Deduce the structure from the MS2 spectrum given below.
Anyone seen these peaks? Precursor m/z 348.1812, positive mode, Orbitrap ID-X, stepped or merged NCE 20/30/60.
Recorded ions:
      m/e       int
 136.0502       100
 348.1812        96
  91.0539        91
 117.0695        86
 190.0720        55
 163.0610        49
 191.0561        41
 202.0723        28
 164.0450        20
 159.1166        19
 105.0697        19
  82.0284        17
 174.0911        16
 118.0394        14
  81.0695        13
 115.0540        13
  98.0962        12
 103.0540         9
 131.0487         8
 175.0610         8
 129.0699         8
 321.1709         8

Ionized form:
[M+H]+
Mass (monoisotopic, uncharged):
347.1746
Any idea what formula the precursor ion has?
C20H22N5O+
Molecular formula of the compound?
C20H21N5O
What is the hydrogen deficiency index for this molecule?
13
Best-matching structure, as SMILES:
CC1CCC(c2ccccc2)N(C(=O)c2cccc(-n3cncn3)n2)C1
